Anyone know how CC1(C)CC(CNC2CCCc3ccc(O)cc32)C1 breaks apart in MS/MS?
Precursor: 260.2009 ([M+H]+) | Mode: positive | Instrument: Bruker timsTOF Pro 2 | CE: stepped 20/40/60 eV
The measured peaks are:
| m/z | rel. int. |
|---|---|
| 77.040 | 4 |
| 91.055 | 11 |
| 97.102 | 2 |
| 107.050 | 18 |
| 114.128 | 4 |
| 119.086 | 8 |
| 128.063 | 2 |
| 131.050 | 6 |
| 132.058 | 11 |
| 147.081 | 100 |
CCS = 169.7
